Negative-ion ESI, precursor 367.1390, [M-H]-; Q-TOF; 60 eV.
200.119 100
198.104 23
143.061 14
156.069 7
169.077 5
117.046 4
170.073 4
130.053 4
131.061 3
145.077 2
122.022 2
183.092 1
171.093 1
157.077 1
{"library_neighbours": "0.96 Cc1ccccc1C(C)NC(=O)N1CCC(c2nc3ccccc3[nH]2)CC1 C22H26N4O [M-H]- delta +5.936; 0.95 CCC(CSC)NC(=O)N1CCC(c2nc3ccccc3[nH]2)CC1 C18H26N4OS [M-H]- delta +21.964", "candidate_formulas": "C17H19F3N4O2 (+0.7 ppm), C12H22F6N4S (-1.8 ppm), C14H23ClF6N2 (+2.4 ppm); 86 CHNOPSFCl formulas within 10 ppm", "formula": "C17H19F3N4O2", "fragments": "200.119 C12H14N3-, 198.104 C12H12N3-, 169.077 C11H9N2-, 156.069 C10H8N2-, 143.061 C9H7N2-, 131.061 C8H7N2-, 130.053 C8H6N2-, 117.046 C7H5N2-", "groups": "amide, benzene ring, piperidine, imidazole, trifluoromethyl", "smiles": "O=C(CC(=O)N1CCC(c2nc3ccccc3[nH]2)CC1)NCC(F)(F)F"}
